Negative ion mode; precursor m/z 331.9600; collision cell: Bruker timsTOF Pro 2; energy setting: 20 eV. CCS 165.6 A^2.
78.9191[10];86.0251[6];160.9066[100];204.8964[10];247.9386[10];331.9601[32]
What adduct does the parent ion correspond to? [M-H]-
Which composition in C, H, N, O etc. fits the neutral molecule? C11H12BrNO4S
Q: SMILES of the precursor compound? O=C(O)CC1CN(C(=O)c2sccc2Br)CCO1
